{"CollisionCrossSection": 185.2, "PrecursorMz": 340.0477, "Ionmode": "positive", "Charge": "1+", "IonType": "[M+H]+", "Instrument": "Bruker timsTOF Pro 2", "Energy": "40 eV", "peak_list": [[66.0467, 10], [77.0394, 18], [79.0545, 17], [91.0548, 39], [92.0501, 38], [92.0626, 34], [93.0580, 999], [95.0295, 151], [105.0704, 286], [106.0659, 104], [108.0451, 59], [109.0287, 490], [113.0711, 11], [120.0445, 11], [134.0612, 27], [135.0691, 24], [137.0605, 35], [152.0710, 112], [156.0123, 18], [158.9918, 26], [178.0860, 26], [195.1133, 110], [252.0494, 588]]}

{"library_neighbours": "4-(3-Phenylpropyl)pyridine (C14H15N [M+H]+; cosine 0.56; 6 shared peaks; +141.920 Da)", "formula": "C15H14FNO3S2", "smiles": "CSCC(=O)Nc1ccc(S(=O)(=O)c2ccc(F)cc2)cc1", "name": "N-[4-(4-fluorobenzenesulfonyl)phenyl]-2-(methylsulfanyl)acetamide"}
